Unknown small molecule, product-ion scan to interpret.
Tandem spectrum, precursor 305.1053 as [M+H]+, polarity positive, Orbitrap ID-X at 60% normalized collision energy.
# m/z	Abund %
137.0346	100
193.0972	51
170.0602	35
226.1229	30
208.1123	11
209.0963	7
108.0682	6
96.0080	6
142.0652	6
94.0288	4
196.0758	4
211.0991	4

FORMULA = C16H17ClN2O2
SMILES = CC1(C)CC(=O)C2=C(C1)NC(=O)NC2c1ccccc1Cl
